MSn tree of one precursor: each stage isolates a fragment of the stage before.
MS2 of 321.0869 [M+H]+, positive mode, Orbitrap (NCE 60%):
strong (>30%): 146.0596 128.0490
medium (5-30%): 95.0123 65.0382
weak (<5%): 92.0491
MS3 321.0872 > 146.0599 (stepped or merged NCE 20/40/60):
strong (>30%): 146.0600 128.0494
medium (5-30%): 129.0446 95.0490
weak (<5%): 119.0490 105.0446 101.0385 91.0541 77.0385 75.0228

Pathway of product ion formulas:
C18H13N2O4+ -(C9H5NO3)-> C9H8NO+
What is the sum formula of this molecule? C18H12N2O4
Any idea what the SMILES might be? O=C(OCc1cc(-c2ccco2)on1)c1ccc2ccccc2n1
